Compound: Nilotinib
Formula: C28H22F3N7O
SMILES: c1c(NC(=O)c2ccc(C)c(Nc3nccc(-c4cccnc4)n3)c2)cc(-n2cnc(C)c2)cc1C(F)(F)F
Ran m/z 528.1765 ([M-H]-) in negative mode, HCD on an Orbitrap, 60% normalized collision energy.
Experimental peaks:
mz,intensity,formula
81.0452,2,C4H5N2-
157.0762,4,
171.0667,7,
193.0572,2,
213.0634,6,
239.0426,7,
240.0741,100,
241.0580,2,
246.0472,3,
261.1135,4,C16H13N4-
266.0534,28,
